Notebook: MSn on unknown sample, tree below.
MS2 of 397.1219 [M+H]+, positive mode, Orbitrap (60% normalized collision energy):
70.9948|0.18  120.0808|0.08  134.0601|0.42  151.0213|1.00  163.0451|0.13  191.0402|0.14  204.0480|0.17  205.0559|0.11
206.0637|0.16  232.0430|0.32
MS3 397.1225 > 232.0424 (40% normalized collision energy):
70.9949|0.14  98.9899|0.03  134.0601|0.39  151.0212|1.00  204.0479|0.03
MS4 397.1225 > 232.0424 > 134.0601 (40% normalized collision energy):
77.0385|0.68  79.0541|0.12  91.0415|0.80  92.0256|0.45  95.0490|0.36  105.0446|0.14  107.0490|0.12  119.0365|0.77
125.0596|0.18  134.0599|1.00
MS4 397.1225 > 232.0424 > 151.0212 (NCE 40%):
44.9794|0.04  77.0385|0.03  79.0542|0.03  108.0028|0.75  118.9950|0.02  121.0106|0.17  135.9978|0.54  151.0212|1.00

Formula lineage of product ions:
C21H21N2O4S+ -(C9H11NO2)-> C12H10NO2S+ -(C4H2OS)-> C8H8NO+
{"formula": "C21H20N2O4S", "class": "Amino acids, peptides, and analogues", "smiles": "COc1cccc(-c2nc(C)c(C(=O)NC(Cc3ccccc3)C(=O)O)s2)c1", "name": "EiM08-12838"}
